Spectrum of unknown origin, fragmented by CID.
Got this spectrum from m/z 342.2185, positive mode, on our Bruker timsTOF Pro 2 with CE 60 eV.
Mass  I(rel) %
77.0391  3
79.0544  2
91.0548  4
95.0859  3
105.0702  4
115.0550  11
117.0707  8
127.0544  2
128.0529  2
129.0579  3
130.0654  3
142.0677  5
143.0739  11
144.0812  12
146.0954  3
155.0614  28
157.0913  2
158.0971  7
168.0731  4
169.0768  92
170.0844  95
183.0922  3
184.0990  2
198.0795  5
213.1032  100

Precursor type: [M+H]+
MolecularFormula: C20H27N3O2
Proposed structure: Cc1cc(C)cc(-n2nc(C(=O)NC3CCC(CO)CC3)cc2C)c1
